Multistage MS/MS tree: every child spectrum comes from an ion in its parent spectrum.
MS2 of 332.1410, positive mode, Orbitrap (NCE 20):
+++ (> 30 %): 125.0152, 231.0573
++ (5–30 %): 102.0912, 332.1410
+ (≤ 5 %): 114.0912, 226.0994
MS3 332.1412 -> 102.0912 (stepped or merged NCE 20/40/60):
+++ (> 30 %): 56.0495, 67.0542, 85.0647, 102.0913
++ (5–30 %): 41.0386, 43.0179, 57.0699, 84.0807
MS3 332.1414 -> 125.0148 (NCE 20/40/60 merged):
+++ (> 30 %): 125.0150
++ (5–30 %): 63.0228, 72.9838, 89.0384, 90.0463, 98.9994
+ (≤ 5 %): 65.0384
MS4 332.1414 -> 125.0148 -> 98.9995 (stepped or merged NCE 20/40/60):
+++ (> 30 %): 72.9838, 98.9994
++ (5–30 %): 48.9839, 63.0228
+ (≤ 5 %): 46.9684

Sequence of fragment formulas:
C19H23ClNO2+ -(C14H11ClO)-> C5H12NO+
C19H23ClNO2+ -(C12H17NO2)-> C7H6Cl+ -(C2H2)-> C5H4Cl+
Question: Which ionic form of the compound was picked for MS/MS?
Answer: [M+H]+
Question: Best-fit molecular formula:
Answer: C19H22ClNO2
Question: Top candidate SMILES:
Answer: Clc1ccc(COc2ccccc2CNCC2CCCO2)cc1
